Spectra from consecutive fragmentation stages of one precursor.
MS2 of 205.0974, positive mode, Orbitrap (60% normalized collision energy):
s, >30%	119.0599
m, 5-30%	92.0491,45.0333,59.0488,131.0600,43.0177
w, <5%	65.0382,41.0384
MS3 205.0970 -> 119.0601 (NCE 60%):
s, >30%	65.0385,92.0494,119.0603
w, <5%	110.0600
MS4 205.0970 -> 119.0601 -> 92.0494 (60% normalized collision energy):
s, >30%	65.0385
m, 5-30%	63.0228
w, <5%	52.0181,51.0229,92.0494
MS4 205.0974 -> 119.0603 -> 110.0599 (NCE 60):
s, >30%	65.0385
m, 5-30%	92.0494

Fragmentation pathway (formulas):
C11H13N2O2+ -(C4H6O2)-> C7H7N2+ -(CHN)-> C6H6N+
Which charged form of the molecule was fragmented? [M+H]+
Assigned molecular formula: C11H12N2O2
Top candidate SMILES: CC(Cn1cnc2ccccc21)C(=O)O
